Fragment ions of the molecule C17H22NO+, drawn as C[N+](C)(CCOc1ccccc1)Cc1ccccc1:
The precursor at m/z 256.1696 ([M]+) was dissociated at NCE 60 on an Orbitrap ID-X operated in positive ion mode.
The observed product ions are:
DOMINANT (above 30% of base peak) at m/z 91.0538.
INTERMEDIATE (5-30%) at m/z 72.0803.
MINOR (below 5%) at m/z 65.0382 71.0725 58.0648.
